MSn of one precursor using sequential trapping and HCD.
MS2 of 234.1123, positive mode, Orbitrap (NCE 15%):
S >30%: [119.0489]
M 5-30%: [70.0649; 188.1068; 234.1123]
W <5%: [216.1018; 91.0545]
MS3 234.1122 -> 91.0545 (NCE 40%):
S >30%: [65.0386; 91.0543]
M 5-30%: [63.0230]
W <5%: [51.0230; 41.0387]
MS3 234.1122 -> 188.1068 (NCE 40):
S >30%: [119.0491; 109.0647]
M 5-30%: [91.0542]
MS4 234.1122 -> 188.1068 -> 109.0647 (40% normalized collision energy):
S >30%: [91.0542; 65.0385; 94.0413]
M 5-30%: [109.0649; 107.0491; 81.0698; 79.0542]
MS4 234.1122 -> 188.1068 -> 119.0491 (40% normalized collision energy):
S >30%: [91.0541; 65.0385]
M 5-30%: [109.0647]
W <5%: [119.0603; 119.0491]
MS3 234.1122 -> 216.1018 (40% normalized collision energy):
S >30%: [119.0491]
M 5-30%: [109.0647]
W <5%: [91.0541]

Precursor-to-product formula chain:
C13H16NO3+ -(C6H9NO3)-> C7H7+
C13H16NO3+ -(CH2O2)-> C12H14NO+ -(C4H7N)-> C8H7O+
C13H16NO3+ -(H2O)-> C13H14NO2+
Precursor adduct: [M+H]+
Determine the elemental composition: C13H15NO3
Structure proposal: OC(=O)C1(NC(=O)c2cccc(C)c2)CCC1
